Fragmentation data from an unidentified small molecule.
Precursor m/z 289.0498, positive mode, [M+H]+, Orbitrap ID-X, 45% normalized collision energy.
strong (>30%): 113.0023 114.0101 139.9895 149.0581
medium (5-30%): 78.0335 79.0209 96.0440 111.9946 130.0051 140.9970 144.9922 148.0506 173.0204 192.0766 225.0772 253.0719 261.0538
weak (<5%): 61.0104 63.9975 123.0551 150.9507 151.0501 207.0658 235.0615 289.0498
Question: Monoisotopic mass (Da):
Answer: 288.0414
Question: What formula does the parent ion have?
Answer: C13H10ClN4O2+
Question: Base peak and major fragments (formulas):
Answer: 253.0719 C13H9N4O2+; 225.0772 C12H9N4O+; 139.9895 C6H3ClNO+; 114.0101 C5H5ClN+; 111.9946 C5H3ClN+
Question: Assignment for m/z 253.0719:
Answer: C13H9N4O2+
Question: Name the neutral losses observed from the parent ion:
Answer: ClH (hydrogen chloride) to 253.0719
Question: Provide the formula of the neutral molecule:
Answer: C13H9ClN4O2
Question: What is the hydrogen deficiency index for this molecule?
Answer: 11
Question: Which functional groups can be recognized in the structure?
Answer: amide; benzene ring; pyridine; imidazole; aryl chloride
Question: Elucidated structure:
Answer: O=C(Nc1ccc2[nH]c(=O)[nH]c2c1)c1ccncc1Cl
